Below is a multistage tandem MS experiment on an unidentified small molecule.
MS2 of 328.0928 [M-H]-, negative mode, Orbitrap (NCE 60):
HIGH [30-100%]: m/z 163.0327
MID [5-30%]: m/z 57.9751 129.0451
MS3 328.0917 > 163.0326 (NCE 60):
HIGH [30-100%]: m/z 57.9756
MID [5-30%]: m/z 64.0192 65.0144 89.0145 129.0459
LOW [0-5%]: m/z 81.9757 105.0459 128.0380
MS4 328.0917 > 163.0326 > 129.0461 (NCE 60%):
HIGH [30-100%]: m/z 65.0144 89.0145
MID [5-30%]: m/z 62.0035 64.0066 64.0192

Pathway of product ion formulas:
C17H15FN3OS- -(C9H8FNO)-> C8H7N2S- -(H2S)-> C8H5N2-
Question: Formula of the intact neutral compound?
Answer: C17H16FN3OS
Question: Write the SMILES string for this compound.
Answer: Cc1cc(C)c(C#N)c(SCCC(=O)Nc2ccc(F)cc2)n1
